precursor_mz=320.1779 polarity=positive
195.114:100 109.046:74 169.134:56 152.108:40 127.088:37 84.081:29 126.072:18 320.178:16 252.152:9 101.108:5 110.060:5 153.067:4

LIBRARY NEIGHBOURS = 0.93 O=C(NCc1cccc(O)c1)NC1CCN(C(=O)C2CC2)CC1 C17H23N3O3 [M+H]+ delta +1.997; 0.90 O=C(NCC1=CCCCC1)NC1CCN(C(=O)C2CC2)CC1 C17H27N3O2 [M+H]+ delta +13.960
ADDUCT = [M+H]+
NEUTRAL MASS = 319.1696
CANDIDATE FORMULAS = C10H22FN9S (+1.0 ppm), C17H22FN3O2 (+3.2 ppm), C12H23ClFN7 (+5.9 ppm); 24 CHNOPSFCl formulas within 10 ppm
FORMULA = C17H22FN3O2
GROUPS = amide, urea, benzene ring, piperidine, aryl fluoride
SMILES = O=C(NCc1cccc(F)c1)NC1CCN(C(=O)C2CC2)CC1
INSTRUMENT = Bruker timsTOF Pro 2
COLLISION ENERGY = stepped 20/40/60 eV
